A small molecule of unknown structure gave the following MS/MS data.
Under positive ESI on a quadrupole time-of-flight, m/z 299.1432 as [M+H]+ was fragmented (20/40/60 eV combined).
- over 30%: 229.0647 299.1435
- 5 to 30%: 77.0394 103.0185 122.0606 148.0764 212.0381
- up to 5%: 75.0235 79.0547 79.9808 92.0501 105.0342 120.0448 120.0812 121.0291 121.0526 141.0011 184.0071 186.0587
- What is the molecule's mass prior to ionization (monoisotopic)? 298.1351
- Formula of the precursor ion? C14H23N2O3S+
- Major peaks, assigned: 229.0647 C9H13N2O3S+, 212.0381 C9H10NO3S+, 122.0606 C7H8NO+, 103.0185 C7H3O+, 77.0394 C6H5+
- m/z 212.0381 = C9H10NO3S+
- From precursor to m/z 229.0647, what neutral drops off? C5H10
- Which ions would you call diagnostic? 105.0342 = benzoyl, 77.0394 = phenyl
- Chemical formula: C14H22N2O3S
- Calc. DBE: 5
- Functional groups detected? amide, sulfonamide, benzene ring
- Title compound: 4-(ethylsulfamoyl)-N-(pentan-3-yl)benzamide
- Propose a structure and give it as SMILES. c1(C(=O)NC(CC)CC)ccc(S(=O)(=O)NCC)cc1
